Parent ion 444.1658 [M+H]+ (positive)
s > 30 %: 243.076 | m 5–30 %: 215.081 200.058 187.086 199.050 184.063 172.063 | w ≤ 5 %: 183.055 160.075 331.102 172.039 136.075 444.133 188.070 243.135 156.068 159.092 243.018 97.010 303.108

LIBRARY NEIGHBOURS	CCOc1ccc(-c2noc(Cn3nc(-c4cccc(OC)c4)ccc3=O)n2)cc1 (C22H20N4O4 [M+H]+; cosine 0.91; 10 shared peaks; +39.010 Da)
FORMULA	C24H21N5O4
SMILES	c1ccc(OC)c(-c2ccc(=O)n(CC(=O)Nc3ccccc3-c3ccc(=O)n(C)n3)n2)c1
INSTRUMENT	Orbitrap ID-X
COLLISION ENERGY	merged NCE 15/20/60
